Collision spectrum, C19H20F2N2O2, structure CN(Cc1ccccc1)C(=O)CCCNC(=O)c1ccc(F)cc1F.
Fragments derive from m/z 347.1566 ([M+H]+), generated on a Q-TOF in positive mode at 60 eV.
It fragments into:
Dominant (above 30% of base peak): [91.0548	141.0154 [C7H3F2O+]	113.0204 [C6H3F2+]]
Minor (below 5%): [65.0391]
